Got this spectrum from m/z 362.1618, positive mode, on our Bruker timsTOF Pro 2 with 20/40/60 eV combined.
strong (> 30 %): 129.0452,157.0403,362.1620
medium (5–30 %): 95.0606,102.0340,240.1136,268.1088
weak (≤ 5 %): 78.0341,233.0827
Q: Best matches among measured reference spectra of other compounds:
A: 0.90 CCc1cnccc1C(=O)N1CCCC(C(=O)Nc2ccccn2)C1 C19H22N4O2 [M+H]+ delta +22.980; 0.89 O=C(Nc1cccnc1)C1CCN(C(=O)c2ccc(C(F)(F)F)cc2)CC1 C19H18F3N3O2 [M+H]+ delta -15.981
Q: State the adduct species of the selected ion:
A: [M+H]+
Q: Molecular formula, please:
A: C20H19N5O2
Q: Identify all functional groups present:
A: amide, benzene ring, pyridine, piperidine
Q: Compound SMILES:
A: O=C(Nc1ccccn1)C1CCCN(C(=O)c2ccc3nccnc3c2)C1
